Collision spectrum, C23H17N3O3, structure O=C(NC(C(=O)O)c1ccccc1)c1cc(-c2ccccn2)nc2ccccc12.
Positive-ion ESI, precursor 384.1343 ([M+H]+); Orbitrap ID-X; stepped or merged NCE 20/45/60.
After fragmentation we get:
intense, above 30% of base peak: 91.054 [C7H7+]	205.076 [C14H9N2+]	233.071 [C15H9N2O+]	384.134 [C23H18N3O3+]
moderate, 5-30%: 206.084 [C14H10N2+]	207.092 [C14H11N2+]	250.097 [C15H12N3O+]	251.081	338.129 [C22H16N3O+]	340.144 [C22H18N3O+]
faint, below 5%: 235.087 [C15H11N2O+]	238.074
